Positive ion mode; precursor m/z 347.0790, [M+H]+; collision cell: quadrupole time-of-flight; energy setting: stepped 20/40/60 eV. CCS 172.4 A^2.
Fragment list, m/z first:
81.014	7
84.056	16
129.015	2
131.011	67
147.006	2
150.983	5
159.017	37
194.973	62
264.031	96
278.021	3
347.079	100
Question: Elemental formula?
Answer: C13H13F3N4O2S
Question: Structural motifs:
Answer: sulfonamide, benzene ring, pyrrolidine, aryl fluoride
Question: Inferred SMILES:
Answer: Cn1cnnc1C1CCCN1S(=O)(=O)c1cc(F)c(F)c(F)c1
